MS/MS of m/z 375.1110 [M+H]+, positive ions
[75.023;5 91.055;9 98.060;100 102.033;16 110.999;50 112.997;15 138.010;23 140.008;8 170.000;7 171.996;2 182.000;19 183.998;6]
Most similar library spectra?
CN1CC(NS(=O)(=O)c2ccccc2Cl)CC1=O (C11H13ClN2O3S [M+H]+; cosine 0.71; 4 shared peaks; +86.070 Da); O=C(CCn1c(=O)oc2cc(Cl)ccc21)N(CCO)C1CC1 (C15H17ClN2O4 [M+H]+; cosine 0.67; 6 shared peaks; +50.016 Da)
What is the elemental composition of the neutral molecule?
C19H19ClN2O4
Proposed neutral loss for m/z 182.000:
C11H15NO2
What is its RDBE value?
11
Deduced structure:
c12ccc(Cl)cc1oc(=O)n2CCC(=O)NCCOc1ccc(C)cc1
Instrument:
Bruker timsTOF Pro 2
Energy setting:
60 eV
CCS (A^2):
192.7
